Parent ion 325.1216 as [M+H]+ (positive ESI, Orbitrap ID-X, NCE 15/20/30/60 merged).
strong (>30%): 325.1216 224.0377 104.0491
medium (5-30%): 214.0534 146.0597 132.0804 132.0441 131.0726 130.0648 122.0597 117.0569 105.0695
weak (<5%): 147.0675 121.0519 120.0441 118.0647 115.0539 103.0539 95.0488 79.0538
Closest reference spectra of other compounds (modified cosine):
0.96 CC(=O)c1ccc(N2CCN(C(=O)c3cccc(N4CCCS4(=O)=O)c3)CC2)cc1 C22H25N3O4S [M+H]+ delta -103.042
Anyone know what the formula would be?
C15H20N2O4S
Annotated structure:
CC1CN(C(=O)c2cccc(N3CCCS3(=O)=O)c2)CCO1
